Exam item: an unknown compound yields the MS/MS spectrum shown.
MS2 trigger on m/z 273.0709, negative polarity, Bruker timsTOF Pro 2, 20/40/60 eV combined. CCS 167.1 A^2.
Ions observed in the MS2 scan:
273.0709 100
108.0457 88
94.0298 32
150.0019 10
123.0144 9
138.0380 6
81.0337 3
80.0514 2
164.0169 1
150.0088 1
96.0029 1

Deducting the [M-H]- adduct from the precursor gives 273.0709 + 1.0073 = 274.0782 Da.
39 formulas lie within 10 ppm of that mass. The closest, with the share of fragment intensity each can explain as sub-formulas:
C11H15FN2O3S -2.1 ppm, 99%
C14H14N2O2S +2.1 ppm, 98%
C11H12F2N2O4 +6.1 ppm, 100%
C7H11FN8OS +7.7 ppm, 99%
Product-ion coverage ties C14H14N2O2S with C11H12F2N2O4; formula assigned as C14H14N2O2S (+2.1 ppm, RDBE 9).
Fragments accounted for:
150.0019 C7H4NOS-, loss of C7H9NO
138.0380 C7H8NS-, loss of C7H5NO2
123.0144 C6H5NS-, loss of C8H8NO2
108.0457 C6H6NO-, loss of C8H7NOS
94.0298 C5H4NO-, loss of C9H9NOS
So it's CSc1cccc(NC(=O)Cn2ccccc2=O)c1, which fits C14H14N2O2S.
